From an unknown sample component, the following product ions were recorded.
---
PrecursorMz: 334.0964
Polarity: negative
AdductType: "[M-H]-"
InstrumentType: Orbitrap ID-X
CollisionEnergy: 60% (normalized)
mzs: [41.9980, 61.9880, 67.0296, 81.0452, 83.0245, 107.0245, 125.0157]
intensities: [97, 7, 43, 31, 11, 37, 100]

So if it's [M-H]-, the molecule itself is 334.0964 + 1.0073 = 335.1037 Da.
Taking C16H18ClN3O3 from the 34 candidates at 5 ppm (0.0 ppm error, RDBE 9).
Assigned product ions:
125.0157 C7H6Cl-, loss of C9H11N3O3
107.0245 C5H3N2O-, loss of C11H14ClNO2
83.0245 C3H3N2O-, loss of C13H14ClNO2
81.0452 C4H5N2-, loss of C12H12ClNO3
67.0296 C3H3N2-, loss of C13H14ClNO3
41.9980 CNO-, loss of C15H17ClN2O2; cyanate
Substructures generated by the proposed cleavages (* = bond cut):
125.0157 *Cc1ccccc1Cl
81.0452 *Cn1ccc(*)n1
67.0296 *c1ccn(*)n1
The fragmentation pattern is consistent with CC(C)(Cc1ccccc1Cl)NC(=O)Cn1ccc(C(=O)O)n1, formula C16H18ClN3O3.
